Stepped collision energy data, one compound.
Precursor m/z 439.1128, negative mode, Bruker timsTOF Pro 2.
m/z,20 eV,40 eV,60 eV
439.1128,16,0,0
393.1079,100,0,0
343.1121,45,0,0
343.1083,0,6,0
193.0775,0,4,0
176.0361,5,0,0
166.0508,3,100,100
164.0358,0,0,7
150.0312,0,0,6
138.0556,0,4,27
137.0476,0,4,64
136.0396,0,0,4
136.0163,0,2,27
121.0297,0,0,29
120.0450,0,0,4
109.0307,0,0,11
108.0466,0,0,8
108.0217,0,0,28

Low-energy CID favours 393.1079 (C19H16F3N2O4-), whereas high-energy CID favours 166.0508 (C8H8NO3-).
adduct	[M+HCOO]-
fragments	393.1079 C19H16F3N2O4-, 166.0508 C8H8NO3-, 138.0556 C7H8NO2-, 136.0163 C7H4O3-, 121.0297 C7H5O2-, 108.0217 C6H4O2-
formula	C19H17F3N2O4
smiles	O=C(NCc1cc2c(cc1OC(F)F)OCO2)NC1CCc2cc(F)ccc21
name	3-{[6-(difluoromethoxy)-1,3-dioxaindan-5-yl]methyl}-1-(5-fluoro-2,3-dihydro-1H-inden-1-yl)urea
